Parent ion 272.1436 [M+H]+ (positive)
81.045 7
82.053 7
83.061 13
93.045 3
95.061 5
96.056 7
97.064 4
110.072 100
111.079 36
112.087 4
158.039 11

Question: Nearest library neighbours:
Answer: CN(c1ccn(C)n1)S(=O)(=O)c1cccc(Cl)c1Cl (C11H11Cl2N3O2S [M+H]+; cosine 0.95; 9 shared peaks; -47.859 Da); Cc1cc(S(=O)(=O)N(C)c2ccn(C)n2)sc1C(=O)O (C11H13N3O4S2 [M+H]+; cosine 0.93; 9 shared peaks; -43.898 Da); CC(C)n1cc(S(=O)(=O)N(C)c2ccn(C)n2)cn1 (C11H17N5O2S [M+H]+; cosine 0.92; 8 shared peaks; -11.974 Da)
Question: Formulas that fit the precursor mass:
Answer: C12H18F5N (+1.4 ppm), C7H16F3N7O (-1.9 ppm), C12H21N3O2S (+3.2 ppm), C7H22ClN7S (+6.4 ppm); 16 CHNOPSFCl formulas within 10 ppm
Question: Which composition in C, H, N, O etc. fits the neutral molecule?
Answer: C12H21N3O2S
Question: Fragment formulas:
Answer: 158.039 C5H8N3OS+, 110.072 C5H8N3+, 83.061 C4H7N2+
Question: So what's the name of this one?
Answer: 2-cyclopentyl-N-methyl-N-(1-methyl-1H-pyrazol-3-yl)ethane-1-sulfonamide
Question: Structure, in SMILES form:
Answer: CN(c1ccn(C)n1)S(=O)(=O)CCC1CCCC1
Question: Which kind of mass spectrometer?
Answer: Bruker timsTOF Pro 2
Question: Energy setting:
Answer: 40 eV
Question: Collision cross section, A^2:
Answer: 164.2
